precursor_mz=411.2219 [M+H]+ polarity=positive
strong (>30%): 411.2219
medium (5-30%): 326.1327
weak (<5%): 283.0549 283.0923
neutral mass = 410.2140
candidate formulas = C23H30N4OS (+1.4 ppm), C28H27FN2 (-2.9 ppm), C15H34N6O3S2 (+3.0 ppm); 39 CHNOPSFCl formulas within 5 ppm
formula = C23H30N4OS
fragments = 326.1327 C18H20N3OS+
rdbe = 11
smiles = C1CCCCN1CCNC(=O)c1ccc(-c2ccc(N3CCSCC3)nc2)cc1
name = N-[2-(PIPERIDIN-1-YL)ETHYL]-4-[6-(THIOMORPHOLIN-4-YL)PYRIDIN-3-YL]BENZAMIDE
instrument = Orbitrap ID-X
collision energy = NCE 20%
